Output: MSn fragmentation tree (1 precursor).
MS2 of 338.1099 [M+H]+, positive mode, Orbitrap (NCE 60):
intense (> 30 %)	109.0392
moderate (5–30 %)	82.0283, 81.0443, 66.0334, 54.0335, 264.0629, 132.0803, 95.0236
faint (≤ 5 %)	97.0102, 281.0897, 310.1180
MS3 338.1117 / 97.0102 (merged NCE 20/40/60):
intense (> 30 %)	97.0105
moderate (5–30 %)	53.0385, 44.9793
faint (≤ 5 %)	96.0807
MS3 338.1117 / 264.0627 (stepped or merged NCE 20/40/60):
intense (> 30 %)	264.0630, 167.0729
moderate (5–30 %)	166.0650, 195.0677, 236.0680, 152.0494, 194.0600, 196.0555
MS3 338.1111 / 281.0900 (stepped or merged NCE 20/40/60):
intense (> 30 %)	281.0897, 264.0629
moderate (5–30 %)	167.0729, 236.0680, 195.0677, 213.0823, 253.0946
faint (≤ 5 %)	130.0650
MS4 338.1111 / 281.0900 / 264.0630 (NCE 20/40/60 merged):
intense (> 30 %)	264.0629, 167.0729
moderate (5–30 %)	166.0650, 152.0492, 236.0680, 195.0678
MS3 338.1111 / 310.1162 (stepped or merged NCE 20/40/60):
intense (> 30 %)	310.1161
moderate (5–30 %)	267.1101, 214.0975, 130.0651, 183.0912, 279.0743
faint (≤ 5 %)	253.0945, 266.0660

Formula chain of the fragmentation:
C16H15F3N3O2+, minus C2H3NO gives C14H12F3N2O+, minus H3N gives C14H9F3NO+
C16H15F3N3O2+, minus CO gives C15H15F3N3O+
Best-fit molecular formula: C16H14F3N3O2
Predicted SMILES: n1ccc(C(=O)N2CCC(C(F)(F)F)c3ccccc32)nc1OC
